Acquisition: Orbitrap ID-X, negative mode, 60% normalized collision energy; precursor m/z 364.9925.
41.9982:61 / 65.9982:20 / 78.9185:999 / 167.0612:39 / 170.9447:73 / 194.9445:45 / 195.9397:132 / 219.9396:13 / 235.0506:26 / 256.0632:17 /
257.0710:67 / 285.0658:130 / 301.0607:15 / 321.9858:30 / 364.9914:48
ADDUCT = [M-H]-
NEUTRAL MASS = 366.0004
FORMULA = C18H11BrN2O2
NEUTRAL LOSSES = BrH (hydrogen bromide) to 285.0658
SMILES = N#Cc1c(-c2ccccc2)cc(-c2cc(Br)ccc2O)[nH]c1=O
NAME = TCS PIM-1 1
